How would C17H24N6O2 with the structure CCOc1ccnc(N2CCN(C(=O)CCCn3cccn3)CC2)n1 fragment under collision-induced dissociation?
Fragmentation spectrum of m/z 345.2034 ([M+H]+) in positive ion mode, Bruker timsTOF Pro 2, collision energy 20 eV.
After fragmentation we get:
++ (5 to 30%): 192.1143 [C10H14N3O+] / 193.1097 [C9H13N4O+]. +++ (over 30%): 137.0714 [C7H9N2O+] / 277.1663 [C14H21N4O2+] / 345.2039 [C17H25N6O2+].
Collision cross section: 178.4
